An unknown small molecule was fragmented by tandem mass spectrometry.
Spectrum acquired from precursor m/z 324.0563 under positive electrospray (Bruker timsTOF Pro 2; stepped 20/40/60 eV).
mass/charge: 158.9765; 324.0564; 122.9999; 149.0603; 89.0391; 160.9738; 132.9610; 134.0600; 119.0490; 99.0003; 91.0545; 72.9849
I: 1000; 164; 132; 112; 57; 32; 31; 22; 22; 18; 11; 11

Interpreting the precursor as [M+H]+ gives M = 324.0563 - 1.0073, i.e. 323.0490 Da.
Of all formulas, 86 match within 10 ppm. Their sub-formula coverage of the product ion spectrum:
C13H16Cl2FNO3 -0.3 ppm, 97%
C11H12ClF2N3O4 +1.8 ppm, 97%
C16H15Cl2NO2 +3.2 ppm, 97%
C15H15ClNO3P +3.8 ppm, 97%
Candidate C16H15Cl2NO2 preferred (+3.2 ppm, RDBE 9); candidates such as C13H16Cl2FNO3 achieve the same coverage only with more heteroatom kinds.
Proposed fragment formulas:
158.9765 C7H5Cl2+, loss of C9H11NO2
149.0603 C9H9O2+, loss of C7H7Cl2N
122.9999 C7H4Cl+, loss of C9H12ClNO2
89.0391 C7H5+, loss of C9H11Cl2NO2
Observed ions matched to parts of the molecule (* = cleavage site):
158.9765 *Cc1ccc(Cl)cc1Cl
149.0603 *C(=O)c1cccc(COC)c1
89.0391 *Cc1cccc(*)c1
Record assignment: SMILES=COCc1cccc(C(=O)NCc2ccc(Cl)cc2Cl)c1; formula=C16H15Cl2NO2
